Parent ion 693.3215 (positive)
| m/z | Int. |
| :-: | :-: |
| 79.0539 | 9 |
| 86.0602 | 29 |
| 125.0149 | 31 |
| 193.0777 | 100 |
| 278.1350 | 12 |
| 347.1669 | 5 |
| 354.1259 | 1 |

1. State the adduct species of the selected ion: [2M+H]+
2. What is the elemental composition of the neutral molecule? C18H23ClN4O
3. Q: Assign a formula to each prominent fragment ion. 193.0777 C12H14Cl+; 125.0149 C7H6Cl+; 86.0602 C4H8NO+
4. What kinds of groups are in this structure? amide, benzene ring, aryl chloride
5. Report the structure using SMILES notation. CN(C(=O)CCn1cncn1)C(c1ccc(Cl)cc1)C1CCCC1
6. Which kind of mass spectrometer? Bruker timsTOF Pro 2
7. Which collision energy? 60 eV
